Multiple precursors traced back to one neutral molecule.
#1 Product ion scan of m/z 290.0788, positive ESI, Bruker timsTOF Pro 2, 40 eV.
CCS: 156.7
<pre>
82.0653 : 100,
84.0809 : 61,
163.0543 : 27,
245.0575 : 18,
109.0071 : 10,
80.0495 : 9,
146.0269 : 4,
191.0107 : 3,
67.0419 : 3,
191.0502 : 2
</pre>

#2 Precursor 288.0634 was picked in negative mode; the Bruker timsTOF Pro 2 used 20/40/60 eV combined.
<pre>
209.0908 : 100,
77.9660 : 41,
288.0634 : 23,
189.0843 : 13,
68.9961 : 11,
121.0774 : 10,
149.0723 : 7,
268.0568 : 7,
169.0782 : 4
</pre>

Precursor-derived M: 289.0715 from 290.0788 as [M+H]+, 289.0707 from 288.0634 as [M-H]-.
{"formula": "C8H14F3N3O3S", "fragments": "from the [M+H]+ precursor, 245.0575 C7H12F3N2O2S+; 163.0543 C5H11N2O2S+; 109.0071 CH5N2O2S+; 84.0809 C5H10N+; 82.0653 C5H8N+", "smiles": "NS(=O)(=O)N1CCC(C(=O)NCC(F)(F)F)CC1"}
